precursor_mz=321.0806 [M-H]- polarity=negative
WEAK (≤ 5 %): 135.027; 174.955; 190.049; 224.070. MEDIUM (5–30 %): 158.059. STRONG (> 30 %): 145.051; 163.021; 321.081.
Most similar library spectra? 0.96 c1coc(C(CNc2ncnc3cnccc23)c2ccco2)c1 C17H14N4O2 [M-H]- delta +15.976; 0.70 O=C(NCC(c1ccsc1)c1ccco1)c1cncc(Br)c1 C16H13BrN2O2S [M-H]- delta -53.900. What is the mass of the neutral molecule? 322.0888. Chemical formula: C17H14N4OS. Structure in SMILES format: c1coc(C(CNc2ncnc3ncccc23)c2ccsc2)c1. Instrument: Orbitrap ID-X. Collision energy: NCE 20%.
